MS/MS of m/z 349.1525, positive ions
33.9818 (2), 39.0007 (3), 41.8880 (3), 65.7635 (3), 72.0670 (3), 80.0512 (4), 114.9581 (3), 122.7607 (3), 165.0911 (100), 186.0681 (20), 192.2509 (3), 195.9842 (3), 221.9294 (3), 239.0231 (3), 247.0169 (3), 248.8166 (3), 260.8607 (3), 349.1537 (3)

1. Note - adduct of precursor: [M+Na]+
2. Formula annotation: C19H22N2O3
3. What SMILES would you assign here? COc1ccc(C(C)NC(=O)N2Cc3ccccc3C2)c(OC)c1
4. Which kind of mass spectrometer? Bruker timsTOF Pro 2
5. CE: 40 eV
6. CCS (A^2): 264.3
